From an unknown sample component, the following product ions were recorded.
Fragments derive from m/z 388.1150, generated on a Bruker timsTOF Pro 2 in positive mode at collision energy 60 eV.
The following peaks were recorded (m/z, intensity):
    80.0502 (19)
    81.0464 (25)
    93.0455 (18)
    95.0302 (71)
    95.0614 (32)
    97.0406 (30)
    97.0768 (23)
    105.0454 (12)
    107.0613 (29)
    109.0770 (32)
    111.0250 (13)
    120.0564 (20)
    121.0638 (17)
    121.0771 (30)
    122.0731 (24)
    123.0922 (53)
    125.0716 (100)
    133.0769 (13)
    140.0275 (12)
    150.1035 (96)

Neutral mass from [M+H]+: 388.1150 - 1.0073 = 387.1077 Da.
We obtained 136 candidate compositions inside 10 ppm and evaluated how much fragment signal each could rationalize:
C15H18FN3O8 -0.2 ppm, 100%
C11H14F5N7O3 -0.3 ppm, 100%
C14H13F4N7O2 +2.7 ppm, 100%
C16H19F2N3O4S +3.3 ppm, 100%
Fragment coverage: C16H19F2N3O4S equals C15H18FN3O8. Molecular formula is C16H19F2N3O4S (+3.3 ppm, RDBE 8).
Top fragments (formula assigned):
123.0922 C7H11N2+, loss of C9H9F2NO4S
97.0768 C5H9N2+, loss of C11H11F2NO4S
Assigned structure CCn1cc(C2CN(S(=O)(=O)c3ccccc3OC(F)F)CCO2)cn1; molecular formula C16H19F2N3O4S.
